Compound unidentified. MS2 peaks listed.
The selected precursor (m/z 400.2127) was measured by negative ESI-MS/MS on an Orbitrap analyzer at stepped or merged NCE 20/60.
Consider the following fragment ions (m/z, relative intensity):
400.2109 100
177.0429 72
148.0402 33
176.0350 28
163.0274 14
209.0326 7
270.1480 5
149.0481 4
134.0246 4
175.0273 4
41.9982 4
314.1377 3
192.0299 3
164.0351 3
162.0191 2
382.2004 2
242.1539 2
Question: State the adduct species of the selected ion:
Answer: [M-H]-
Question: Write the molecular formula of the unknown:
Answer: C23H31NO5
Question: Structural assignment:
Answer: CC1CCC2C(C)(C)C(O)C(O)CC2(C)C12Cc1c(O)cc3c(c1O2)CNC3=O
Question: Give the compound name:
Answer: Chartarlactam J
Question: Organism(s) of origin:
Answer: Stachybotrys chartarum
